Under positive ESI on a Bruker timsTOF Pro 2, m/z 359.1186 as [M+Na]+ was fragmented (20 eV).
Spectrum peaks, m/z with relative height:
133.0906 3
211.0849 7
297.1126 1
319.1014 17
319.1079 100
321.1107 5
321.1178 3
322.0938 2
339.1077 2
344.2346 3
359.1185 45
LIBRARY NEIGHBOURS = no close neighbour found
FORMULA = C17H18F2N2O3
SMILES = c1cc(C(=O)NC)cc(NCc2ccccc2OC(F)F)c1OC
